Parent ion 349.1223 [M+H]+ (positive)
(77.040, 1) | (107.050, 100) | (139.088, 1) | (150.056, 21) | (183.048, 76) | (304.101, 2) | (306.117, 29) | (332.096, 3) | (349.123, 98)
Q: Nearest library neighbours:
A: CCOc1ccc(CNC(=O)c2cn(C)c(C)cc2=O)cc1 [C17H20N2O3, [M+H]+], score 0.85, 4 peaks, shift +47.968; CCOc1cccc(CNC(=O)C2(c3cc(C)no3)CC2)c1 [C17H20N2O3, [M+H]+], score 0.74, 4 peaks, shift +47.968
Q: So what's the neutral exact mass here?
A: 348.1144
Q: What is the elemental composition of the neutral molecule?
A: C17H20N2O4S
Q: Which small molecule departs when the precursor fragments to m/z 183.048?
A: C8H10N2O2
Q: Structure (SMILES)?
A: CCS(=O)(=O)c1ccc(CNC(=O)c2coc(CC3CC3)n2)cc1
Q: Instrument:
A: Bruker timsTOF Pro 2
Q: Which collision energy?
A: 20 eV
Q: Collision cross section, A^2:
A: 193.4
